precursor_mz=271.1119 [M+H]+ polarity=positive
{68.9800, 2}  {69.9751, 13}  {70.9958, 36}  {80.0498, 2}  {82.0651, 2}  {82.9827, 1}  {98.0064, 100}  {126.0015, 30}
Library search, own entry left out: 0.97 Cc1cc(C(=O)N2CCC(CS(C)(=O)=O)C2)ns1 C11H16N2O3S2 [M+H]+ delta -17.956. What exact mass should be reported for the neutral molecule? 270.1038. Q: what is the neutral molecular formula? C12H18N2O3S. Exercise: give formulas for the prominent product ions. 126.0015 C5H4NOS+, 98.0064 C4H4NS+. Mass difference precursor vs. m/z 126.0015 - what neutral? C7H15NO2. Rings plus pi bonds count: 5. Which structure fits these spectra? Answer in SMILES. C(C)OC1CN(C(=O)c2cc(C)sn2)CC1CO. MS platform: Bruker timsTOF Pro 2. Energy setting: 60 eV. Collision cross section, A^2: 160.7.
